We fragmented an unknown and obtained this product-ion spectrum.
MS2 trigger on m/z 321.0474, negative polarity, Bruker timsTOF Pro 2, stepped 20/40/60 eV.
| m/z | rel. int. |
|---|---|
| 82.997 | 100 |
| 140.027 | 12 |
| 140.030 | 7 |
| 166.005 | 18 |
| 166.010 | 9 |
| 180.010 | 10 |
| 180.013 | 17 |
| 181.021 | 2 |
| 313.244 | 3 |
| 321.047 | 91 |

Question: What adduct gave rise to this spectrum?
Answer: [M-H]-
Question: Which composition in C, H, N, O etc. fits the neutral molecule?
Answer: C15H15ClN2O2S
Question: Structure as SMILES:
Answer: Cc1ccc(NC(=O)C(=O)N(C)Cc2cccs2)cc1Cl
Question: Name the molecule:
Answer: N'-(3-chloro-4-methylphenyl)-N-methyl-N-[(thiophen-2-yl)methyl]ethanediamide
